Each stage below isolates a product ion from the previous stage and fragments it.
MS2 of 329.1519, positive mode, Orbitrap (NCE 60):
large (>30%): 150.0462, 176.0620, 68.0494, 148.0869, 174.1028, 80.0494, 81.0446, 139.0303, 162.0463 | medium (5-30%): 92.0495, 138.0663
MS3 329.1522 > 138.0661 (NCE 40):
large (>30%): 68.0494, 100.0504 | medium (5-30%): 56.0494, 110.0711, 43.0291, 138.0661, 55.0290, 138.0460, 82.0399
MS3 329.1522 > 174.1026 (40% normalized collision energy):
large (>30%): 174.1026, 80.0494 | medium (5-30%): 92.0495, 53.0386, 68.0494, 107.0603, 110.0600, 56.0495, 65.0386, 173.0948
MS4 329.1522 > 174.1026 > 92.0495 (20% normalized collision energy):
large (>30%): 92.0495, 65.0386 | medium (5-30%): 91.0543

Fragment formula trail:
C16H18FN6O+ -(C10H10FN3)-> C6H8N3O+
C16H18FN6O+ -(C6H6FN3O)-> C10H12N3+
ADDUCT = [M+H]+
FORMULA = C16H17FN6O
SMILES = N#Cc1cnc(NCC2CCC(c3nc(C4CC4)n[nH]3)O2)c(F)c1
NAME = 6-({[(2R,5S)-5-(3-cyclopropyl-1H-1,2,4-triazol-5-yl)oxolan-2-yl]methyl}amino)-5-fluoropyridine-3-carbonitrile
